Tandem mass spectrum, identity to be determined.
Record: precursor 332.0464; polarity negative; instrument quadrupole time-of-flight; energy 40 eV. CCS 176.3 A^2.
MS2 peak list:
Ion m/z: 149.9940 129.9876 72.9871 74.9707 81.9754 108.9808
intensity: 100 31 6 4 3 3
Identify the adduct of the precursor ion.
[M-H]-
Candidate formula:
C11H13F2N5OS2
Q: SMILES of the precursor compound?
c1(C(F)F)nnc(NC(=O)NC(C)(C)c2ncc(C)s2)s1
